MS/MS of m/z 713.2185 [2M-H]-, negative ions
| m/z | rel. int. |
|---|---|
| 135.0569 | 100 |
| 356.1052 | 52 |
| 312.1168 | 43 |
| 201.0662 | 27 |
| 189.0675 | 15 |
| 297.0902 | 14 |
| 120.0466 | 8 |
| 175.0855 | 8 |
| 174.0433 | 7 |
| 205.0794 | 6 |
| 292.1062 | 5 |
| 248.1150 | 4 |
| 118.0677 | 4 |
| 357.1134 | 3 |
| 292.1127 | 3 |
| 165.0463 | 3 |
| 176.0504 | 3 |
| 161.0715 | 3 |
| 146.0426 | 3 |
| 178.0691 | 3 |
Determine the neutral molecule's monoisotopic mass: 357.1125
Formula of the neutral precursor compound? C18H16FN3O4
Major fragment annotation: 356.1052 C18H15FN3O4-, 201.0662 C11H9N2O2-, 135.0569 C7H7N2O-
Structural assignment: CN(C(=O)c1ccc(C(=O)O)nc1)C1CCN(c2ccccc2F)C1=O
Chemical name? 5-{[1-(2-fluorophenyl)-2-oxopyrrolidin-3-yl](methyl)carbamoyl}pyridine-2-carboxylic acid
MS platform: Bruker timsTOF Pro 2
CE: 60 eV
CCS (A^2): 255.6
